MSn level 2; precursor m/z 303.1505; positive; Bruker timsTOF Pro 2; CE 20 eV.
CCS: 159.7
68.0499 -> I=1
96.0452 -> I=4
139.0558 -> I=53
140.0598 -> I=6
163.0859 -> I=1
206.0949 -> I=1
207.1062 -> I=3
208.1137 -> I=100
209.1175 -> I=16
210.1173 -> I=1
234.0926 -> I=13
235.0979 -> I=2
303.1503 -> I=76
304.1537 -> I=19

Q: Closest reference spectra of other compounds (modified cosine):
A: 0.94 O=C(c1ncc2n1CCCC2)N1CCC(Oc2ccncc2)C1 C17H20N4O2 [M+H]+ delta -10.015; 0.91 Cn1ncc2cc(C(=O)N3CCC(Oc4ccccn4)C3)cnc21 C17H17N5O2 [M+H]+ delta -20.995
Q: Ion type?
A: [M+H]+
Q: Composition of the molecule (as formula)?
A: C17H19FN2O2
Q: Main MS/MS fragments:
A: 208.1137 C12H15FNO+, 139.0558 C8H8FO+
Q: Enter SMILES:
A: COc1cccc(CN2CCC(Oc3cccnc3)C2)c1F
